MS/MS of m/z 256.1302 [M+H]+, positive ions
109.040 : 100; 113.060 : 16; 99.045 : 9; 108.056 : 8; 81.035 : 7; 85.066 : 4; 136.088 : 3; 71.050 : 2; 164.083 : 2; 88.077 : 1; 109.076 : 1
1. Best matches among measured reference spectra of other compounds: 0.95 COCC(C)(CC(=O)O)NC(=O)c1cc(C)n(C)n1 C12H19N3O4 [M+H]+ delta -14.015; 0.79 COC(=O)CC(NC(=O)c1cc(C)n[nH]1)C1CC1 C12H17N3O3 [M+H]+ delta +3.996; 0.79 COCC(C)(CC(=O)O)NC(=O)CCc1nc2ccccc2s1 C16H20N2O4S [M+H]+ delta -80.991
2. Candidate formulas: C11H23ClFNS (+2.1 ppm), C11H17N3O4 (+4.0 ppm), C11H17F4NO (-6.7 ppm), C6H18ClN7O2 (+7.3 ppm), C8H21N3O4S (-9.2 ppm); 15 CHNOPSFCl formulas within 10 ppm
3. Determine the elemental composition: C11H17N3O4
4. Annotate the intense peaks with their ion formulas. 113.060 C6H9O2+, 109.040 C5H5N2O+, 108.056 C5H6N3+, 99.045 C5H7O2+, 81.035 C5H5O+
5. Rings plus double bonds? 5
6. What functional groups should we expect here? carboxylic acid, amide, methoxy, pyrazole
7. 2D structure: COCC(C)(CC(=O)O)NC(=O)c1cc(C)[nH]n1
8. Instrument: Bruker timsTOF Pro 2
9. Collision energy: 40 eV
